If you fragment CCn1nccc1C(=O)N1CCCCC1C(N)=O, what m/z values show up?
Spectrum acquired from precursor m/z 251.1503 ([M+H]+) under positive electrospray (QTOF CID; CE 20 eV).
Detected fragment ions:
84.0807/3; 95.0242/3; 123.0557/51; 178.0976/12; 206.1292/100; 234.1238/10; 251.1500/26
